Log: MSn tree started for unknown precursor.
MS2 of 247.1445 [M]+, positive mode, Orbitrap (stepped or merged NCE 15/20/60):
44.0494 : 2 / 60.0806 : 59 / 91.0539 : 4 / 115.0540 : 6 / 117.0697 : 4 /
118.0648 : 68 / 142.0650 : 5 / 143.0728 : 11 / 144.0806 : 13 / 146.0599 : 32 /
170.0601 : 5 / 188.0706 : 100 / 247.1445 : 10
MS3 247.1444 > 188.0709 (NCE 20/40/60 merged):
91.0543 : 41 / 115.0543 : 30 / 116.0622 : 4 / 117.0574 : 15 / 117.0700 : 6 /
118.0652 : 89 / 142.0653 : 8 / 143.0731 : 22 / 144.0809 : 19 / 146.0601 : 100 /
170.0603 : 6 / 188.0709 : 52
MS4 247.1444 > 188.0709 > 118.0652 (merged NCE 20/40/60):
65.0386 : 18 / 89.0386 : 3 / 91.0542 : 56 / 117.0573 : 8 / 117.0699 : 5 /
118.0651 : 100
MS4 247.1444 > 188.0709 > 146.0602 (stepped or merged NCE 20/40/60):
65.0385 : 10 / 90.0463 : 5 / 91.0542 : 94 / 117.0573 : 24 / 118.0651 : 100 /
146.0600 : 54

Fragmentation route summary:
C14H19N2O2+ -(C3H9N)-> C11H10NO2+ -(C3H2O2)-> C8H8N+
C14H19N2O2+ -(C3H9N)-> C11H10NO2+ -(C2H2O)-> C9H8NO+
What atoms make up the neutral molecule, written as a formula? C14H19N2O2+. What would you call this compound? Hypaphorine. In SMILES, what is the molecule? c1ccc2c(CC(C(=O)O)[N+](C)(C)C)c[nH]c2c1.
